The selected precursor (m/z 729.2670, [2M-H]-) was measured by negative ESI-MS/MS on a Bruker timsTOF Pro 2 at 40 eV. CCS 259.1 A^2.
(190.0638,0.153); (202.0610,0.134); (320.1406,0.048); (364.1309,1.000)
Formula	C20H19N3O4
Fragments	364.1309 C20H18N3O4-, 202.0610 C10H8N3O2-, 190.0638 C9H8N3O2-
Smiles	Cn1c(=O)[nH]c2ccc(C(=O)N3CC(C(=O)O)C(c4ccccc4)C3)cc21
